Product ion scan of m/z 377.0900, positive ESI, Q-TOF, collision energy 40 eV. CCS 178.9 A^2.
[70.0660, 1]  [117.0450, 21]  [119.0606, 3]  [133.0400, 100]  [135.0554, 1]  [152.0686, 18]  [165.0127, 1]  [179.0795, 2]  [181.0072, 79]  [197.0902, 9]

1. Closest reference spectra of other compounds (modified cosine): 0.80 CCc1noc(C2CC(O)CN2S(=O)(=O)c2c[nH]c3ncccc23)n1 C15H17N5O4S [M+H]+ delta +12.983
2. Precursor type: [M+H]+
3. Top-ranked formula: C14H15F3N4O3S
4. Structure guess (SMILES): FC(F)(F)CN1CCCC(NS(=O)(=O)c2c[nH]c3ncccc23)C1=O
